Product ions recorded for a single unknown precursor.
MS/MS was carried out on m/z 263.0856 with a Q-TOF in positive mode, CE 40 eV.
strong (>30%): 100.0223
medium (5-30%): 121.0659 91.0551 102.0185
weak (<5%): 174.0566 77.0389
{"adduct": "[M+H]+", "formula": "C13H14N2O2S", "groups": "amide, methoxy, benzene ring, thiazole", "smiles": "COc1cccc(CNC(=O)c2cnc(C)s2)c1"}
